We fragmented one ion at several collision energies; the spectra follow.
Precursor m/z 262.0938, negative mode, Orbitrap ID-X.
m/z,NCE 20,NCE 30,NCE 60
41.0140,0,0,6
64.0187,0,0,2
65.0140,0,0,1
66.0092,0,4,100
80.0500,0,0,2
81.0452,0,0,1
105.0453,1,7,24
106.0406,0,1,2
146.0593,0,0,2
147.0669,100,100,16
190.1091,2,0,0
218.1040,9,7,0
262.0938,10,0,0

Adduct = [M-H]-
Fragments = 147.0669 C7H7N4-
Formula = C11H13N5O3
Smiles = Cc1cc(C)n2nc(C(=O)N(C)CC(=O)O)nc2n1
